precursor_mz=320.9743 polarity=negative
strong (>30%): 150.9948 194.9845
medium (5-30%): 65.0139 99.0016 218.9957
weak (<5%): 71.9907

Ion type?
[M-H]-
Exact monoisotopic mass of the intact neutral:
321.9815
Which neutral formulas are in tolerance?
C13H7ClN2O4S (+0.2 ppm), C12H7N2O5PS (+0.8 ppm), C10H9F2N2O2PS2 (+1.4 ppm); 48 CHNOPSFCl formulas within 5 ppm
Composition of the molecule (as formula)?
C13H7ClN2O4S
2D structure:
O=C(Nc1nccs1)c1c(O)c2cc(Cl)ccc2oc1=O
Which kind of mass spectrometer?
Orbitrap ID-X
Energy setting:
NCE 60
